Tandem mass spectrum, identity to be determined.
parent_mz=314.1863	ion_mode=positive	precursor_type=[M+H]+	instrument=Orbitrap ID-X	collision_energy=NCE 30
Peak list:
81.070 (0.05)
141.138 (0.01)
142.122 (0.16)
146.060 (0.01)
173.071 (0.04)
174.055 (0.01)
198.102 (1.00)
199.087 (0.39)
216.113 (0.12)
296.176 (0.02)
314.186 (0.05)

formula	C18H23N3O2
name	N-{2-[(4-methylpentanoyl)amino]ethyl}-2-quinolinecarboxamide
smiles	CC(C)CCC(=O)NCCNC(=O)c1ccc2ccccc2n1
